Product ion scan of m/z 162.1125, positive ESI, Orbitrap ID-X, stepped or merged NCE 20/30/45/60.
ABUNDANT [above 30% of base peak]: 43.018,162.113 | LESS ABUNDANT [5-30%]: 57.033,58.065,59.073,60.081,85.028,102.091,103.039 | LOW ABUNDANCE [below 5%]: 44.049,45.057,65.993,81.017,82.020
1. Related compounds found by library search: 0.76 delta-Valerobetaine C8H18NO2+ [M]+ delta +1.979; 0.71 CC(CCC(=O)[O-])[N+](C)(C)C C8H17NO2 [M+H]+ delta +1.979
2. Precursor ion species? [M]+
3. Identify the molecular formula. C7H16NO3+
4. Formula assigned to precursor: C7H16NO3+
5. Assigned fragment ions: 103.039 C4H7O3+, 102.091 C5H12NO+, 85.028 C4H5O2+, 60.081 C3H10N+, 43.018 C2H3O+
6. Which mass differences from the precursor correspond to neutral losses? C3H9N (trimethylamine) to 103.039; C2H4O2 (acetic acid) to 102.091
7. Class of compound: Quaternary ammonium salts
8. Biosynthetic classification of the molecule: Fatty acids / Fatty esters
9. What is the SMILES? C[N+](C)(C)CC(O)CC(=O)O
10. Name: L-carnitine
11. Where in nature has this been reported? Homo sapiens, Caenorhabditis elegans
